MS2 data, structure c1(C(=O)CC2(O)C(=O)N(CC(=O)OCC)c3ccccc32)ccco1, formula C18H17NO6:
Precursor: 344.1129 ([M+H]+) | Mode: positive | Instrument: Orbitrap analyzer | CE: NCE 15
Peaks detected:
dominant (above 30% of base peak): [95.013 [C5H3O2+]]
intermediate (5-30%): [252.066 [C15H10NO3+], 284.092 [C16H14NO4+], 326.102 [C18H16NO5+]]
minor (below 5%): [158.060 [C10H8NO+], 280.061 [C16H10NO4+]]
